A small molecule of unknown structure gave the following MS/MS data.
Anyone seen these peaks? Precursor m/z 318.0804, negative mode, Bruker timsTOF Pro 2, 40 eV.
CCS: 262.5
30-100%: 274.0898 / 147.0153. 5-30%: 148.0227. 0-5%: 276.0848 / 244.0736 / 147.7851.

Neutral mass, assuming [M-H]-: 318.0804 + 1.0073 = 319.0877 Da.
Entry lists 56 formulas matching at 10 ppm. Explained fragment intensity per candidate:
C16H17NO4S -0.5 ppm, 99%
C10H16F3NO7 -0.7 ppm, 99%
C9H17N7O2S2 -2.6 ppm, 99%
Both C16H17NO4S and C10H16F3NO7 account for the product ions equally. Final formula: C16H17NO4S (-0.5 ppm, RDBE 9).
Diagnostic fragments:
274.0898 C15H16NO2S-, loss of carbon dioxide (CO2)
148.0227 C8H6NS-, loss of C8H10O4
147.0153 C8H5NS-, loss of C8H11O4
The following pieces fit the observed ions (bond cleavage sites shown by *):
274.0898 *c1cc2cc(NC(=O)CCC3CCCO3)ccc2s1
148.0227 *Nc1ccc2sc(*)cc2c1
147.0153 *Nc1ccc2sc(*)cc2c1
This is 5-[3-(oxolan-2-yl)propanamido]-1-benzothiophene-2-carboxylic acid (C16H17NO4S): O=C(CCC1CCCO1)Nc1ccc2sc(C(=O)O)cc2c1
